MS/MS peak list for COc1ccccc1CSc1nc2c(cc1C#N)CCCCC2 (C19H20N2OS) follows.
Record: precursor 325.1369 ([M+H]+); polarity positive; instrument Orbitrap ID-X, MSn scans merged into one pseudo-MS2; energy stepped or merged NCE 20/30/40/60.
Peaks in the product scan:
strong (>30%): 121.065 78.046 91.054 65.038
medium (5-30%): 325.137 52.031 77.038 51.023 95.049
weak (<5%): 106.041 63.023 105.044
